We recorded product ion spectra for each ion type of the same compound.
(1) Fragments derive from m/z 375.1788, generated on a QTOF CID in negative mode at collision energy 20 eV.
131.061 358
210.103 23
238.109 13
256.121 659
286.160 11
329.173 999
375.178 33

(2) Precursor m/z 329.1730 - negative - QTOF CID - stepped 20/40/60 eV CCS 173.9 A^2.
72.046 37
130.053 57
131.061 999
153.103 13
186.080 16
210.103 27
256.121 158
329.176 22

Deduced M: 330.1806 from 375.1788 as [M+HCOO]-; 330.1803 from 329.1730 as [M-H]-.
formula	C16H22N6O2
fragments	from the [M-H]- precursor, 256.121 C13H14N5O-; 72.046 C3H6NO-
smiles	CNC(=O)CC1(O)CCCN(c2nnnn2-c2ccc(C)cc2)C1
